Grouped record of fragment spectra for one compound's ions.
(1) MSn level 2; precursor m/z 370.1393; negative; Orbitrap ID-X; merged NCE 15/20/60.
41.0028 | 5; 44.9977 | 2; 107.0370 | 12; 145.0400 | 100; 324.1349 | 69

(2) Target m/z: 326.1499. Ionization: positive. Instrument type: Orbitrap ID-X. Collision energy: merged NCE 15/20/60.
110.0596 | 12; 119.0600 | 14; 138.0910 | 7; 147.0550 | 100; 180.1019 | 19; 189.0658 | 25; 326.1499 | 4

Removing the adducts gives 325.1411 from 370.1393 as [M+HCOO]-; 325.1426 from 326.1499 as [M+H]+.
Which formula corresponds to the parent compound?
C18H19N3O3
Peak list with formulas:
from the [M+H]+ precursor, 189.0658 C10H9N2O2+; 180.1019 C10H14NO2+; 147.0550 C8H7N2O+; 119.0600 C7H7N2+; 110.0596 C6H8NO+
Putative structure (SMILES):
CCOc1ccc(NC(=O)CC2Nc3ccccc3NC2=O)cc1
